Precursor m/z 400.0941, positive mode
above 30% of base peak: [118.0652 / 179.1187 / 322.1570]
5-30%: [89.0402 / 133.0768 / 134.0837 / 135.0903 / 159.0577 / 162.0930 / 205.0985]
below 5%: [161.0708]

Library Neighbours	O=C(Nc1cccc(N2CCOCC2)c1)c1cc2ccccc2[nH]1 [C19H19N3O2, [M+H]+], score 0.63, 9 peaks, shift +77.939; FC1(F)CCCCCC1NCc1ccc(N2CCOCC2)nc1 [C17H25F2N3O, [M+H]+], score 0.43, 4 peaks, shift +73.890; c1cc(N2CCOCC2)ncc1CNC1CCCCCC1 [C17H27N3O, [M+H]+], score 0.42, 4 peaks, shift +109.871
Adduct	[M+H]+
Neutral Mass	399.0864
Formula	C17H16F3N3O3S
Precursor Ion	C17H17F3N3O3S+
Fragments	161.0708 C9H9N2O+, 135.0903 C8H11N2+, 134.0837 C8H10N2+
Smiles	Cc1cc(CN(C)C(=O)CC2Sc3ccc(C(F)(F)F)cc3NC2=O)no1
Instrument	Bruker timsTOF Pro 2
Collision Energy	20/40/60 eV combined
Ccs	266.9
